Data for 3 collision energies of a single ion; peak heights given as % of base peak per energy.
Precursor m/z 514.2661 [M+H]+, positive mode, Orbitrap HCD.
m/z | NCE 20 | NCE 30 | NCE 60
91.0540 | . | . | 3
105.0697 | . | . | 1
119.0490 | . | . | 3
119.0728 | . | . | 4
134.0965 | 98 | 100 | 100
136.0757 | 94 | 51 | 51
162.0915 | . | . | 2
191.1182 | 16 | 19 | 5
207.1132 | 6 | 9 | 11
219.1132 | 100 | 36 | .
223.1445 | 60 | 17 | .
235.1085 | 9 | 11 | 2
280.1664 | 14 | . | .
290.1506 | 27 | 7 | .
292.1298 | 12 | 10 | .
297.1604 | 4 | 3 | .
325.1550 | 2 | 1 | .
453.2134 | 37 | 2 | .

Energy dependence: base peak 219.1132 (C12H15N2O2+) at low CE -> 134.0965 (C9H12N+) at high CE.
fragments: 453.2134 C24H29N4O5+; 292.1298 C14H18N3O4+; 290.1506 C15H20N3O3+; 280.1664 C14H22N3O3+; 235.1085 C12H15N2O3+; 223.1445 C12H19N2O2+; 219.1132 C12H15N2O2+; 207.1132 C11H15N2O2+
formula: C26H35N5O6
class: Carboxylic acids and derivatives / Amino acids, peptides, and analogues
smiles: CC(NC(=O)C(N)Cc1ccc(O)cc1)C(=O)NCC(=O)N(C)C(Cc1ccccc1)C(=O)NCCO
name: DAMGO
